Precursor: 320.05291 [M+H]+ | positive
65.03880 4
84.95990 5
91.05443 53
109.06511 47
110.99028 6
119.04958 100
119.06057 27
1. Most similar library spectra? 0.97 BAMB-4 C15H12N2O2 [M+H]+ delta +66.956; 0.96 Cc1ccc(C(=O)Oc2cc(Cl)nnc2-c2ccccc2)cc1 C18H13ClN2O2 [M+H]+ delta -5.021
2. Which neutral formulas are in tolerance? C14H10F5NS (+0.7 ppm), C14H13N3O2S2 (+2.2 ppm), C11H6FN7O4 (-2.8 ppm); 43 CHNOPSFCl formulas within 5 ppm
3. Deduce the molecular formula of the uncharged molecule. C14H13N3O2S2
4. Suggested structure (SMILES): Cc1cccc(C(=O)NNC(=S)NC(=O)c2cccs2)c1
5. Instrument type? Orbitrap ID-X
6. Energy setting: 60% (normalized)
